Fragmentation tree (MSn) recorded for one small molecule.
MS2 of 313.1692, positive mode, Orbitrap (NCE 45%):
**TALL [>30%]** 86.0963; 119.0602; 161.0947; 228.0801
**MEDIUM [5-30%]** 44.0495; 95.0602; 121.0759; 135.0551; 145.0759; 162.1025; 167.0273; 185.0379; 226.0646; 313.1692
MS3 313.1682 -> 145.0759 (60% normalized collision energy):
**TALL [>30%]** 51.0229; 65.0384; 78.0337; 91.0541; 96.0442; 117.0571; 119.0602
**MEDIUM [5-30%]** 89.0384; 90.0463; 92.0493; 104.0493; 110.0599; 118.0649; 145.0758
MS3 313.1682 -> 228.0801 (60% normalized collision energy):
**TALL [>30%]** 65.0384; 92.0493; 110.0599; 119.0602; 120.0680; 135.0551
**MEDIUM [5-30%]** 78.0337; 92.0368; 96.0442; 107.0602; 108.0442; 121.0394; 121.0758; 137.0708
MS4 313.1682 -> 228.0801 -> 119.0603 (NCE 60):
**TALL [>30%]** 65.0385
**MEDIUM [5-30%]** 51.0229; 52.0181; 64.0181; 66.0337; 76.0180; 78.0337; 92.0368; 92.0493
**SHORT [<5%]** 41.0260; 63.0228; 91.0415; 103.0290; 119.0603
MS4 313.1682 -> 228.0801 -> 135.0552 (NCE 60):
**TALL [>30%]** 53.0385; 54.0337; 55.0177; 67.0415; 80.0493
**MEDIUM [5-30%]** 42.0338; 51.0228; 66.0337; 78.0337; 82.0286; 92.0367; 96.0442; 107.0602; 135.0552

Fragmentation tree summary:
C14H25N4O2S+ -(C5H16N2O2S)-> C9H9N2+
C14H25N4O2S+ -(C5H11N)-> C9H14N3O2S+ -(C2H7NO2S)-> C7H7N2+
1. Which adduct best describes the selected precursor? [M+H]+
2. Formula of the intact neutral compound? C14H24N4O2S
3. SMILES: CCNS(=O)(=O)c1cccnc1N1CCN(C(C)C)CC1
4. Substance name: N-ethyl-2-(4-isopropyl-1-piperazinyl)-3-pyridinesulfonamide
